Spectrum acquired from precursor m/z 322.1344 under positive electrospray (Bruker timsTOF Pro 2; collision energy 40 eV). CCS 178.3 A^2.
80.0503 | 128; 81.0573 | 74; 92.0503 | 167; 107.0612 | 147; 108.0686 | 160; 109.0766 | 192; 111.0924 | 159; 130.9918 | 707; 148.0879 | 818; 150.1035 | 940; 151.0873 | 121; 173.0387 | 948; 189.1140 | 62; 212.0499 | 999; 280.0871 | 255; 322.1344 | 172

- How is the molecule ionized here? [M+H]+
- Which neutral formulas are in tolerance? C14H19N5O2S (+3.7 ppm), C11H23ClF3N3S (+5.6 ppm), C8H22Cl2FN7O (+7.6 ppm), C13H23NO6S (+7.8 ppm); 44 CHNOPSFCl formulas within 10 ppm
- Predicted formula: C14H19N5O2S
- Candidate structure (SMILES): c1c(S(=O)(=O)Nc2cc(C3CC3)nc(C)n2)ncn1C(C)C
